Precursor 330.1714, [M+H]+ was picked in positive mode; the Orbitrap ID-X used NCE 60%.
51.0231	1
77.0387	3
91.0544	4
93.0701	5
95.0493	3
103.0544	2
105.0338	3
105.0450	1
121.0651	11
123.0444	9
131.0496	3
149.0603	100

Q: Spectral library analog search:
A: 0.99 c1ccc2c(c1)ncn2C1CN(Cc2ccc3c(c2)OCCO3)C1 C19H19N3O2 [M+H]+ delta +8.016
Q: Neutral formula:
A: C19H23NO4
Q: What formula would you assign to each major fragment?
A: 149.0603 C9H9O2+; 123.0444 C7H7O2+; 121.0651 C8H9O+
Q: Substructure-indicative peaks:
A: 121.0651 = methoxybenzyl, 91.0544 = benzyl/tropylium, 77.0387 = phenyl
Q: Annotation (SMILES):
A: COc1ccc(CCNCc2ccc3c(c2)OCCO3)cc1OC
Q: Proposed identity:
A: N-(2,3-dihydro-1,4-benzodioxin-6-ylmethyl)-2-(3,4-dimethoxyphenyl)ethanamine
